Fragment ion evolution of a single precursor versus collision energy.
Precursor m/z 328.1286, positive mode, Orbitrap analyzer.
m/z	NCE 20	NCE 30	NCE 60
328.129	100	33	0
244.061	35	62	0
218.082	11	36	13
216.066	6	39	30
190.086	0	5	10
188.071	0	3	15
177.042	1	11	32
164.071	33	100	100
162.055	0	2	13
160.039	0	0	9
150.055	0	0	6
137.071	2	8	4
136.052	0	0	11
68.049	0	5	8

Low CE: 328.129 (C17H18N3O4+) most intense. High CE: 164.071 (C9H10NO2+) most intense.
What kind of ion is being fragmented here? [M+H]+. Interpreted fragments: 218.082 C12H12NO3+; 216.066 C12H10NO3+; 188.071 C11H10NO2+; 177.042 C9H7NO3+; 164.071 C9H10NO2+; 162.055 C9H8NO2+. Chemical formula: C17H17N3O4. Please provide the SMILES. O=C1CC(c2nc(C3CC3)no2)CN1c1ccc2c(c1)OCCO2.
